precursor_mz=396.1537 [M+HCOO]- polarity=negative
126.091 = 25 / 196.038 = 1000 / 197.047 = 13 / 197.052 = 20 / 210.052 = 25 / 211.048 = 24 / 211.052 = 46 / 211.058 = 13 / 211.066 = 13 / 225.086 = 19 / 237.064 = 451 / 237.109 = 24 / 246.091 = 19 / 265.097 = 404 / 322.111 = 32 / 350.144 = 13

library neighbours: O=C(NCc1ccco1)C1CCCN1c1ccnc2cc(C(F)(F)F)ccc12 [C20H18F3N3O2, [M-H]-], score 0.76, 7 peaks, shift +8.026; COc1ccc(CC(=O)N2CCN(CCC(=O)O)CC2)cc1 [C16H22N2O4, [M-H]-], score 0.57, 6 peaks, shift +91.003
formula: C18H20F3N3O
precursor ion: C19H21F3N3O3-
fragments: 265.097 C14H12F3N2-; 237.064 C12H8F3N2-; 196.038 C10H5F3N-
smiles: CCCNC(=O)C1CCCN1c1cc(C(F)(F)F)nc2ccccc12
instrument: Bruker timsTOF Pro 2
collision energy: 40 eV
ccs: 188.3
